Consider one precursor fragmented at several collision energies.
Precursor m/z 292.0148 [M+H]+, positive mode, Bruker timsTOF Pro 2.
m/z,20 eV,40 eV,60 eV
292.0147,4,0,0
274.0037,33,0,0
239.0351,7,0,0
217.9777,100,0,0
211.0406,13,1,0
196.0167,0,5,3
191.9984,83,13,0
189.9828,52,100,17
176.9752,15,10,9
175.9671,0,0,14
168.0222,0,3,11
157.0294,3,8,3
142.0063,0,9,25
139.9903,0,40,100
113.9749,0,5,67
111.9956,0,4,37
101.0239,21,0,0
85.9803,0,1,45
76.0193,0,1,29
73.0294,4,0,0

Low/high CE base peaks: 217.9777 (C8H6Cl2NO2+) / 139.9903 (C6H3ClNO+).
Molecular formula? C11H11Cl2NO4
Molecular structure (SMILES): COc1c(Cl)cc(NC(=O)C(C)C(=O)O)cc1Cl
